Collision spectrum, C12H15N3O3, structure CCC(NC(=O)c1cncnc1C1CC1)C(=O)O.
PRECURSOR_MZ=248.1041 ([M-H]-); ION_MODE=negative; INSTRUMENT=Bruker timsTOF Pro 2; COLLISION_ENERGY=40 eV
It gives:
119.0617 (1000), 117.0462 (560), 173.0594 (238), 93.0457 (143), 133.0283 (111), 110.0617 (101), 162.0670 (50), 145.0417 (45), 202.0984 (45), 175.0743 (34), 79.0298 (24), 131.0615 (20)
Collision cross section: 159.1
